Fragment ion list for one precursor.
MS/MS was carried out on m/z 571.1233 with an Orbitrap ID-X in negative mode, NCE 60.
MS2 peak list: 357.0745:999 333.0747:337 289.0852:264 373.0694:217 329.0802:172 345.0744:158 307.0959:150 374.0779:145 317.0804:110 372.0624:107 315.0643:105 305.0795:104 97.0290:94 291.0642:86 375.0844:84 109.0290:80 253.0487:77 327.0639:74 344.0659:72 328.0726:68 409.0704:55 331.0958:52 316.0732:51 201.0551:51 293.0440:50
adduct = [M-H]-
formula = C31H24O11
class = Organoheterocyclic compounds > Benzopyrans > 1-benzopyrans
name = Xanthoquinodin A1
smiles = COC(=O)C12Oc3cc4c(c(O)c3C(O)=C1C(=O)CCC2O)C1C=CC2(C4)C(=O)c3cc(C)cc(O)c3C(O)=C2C1=O
main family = Chaetomiaceae
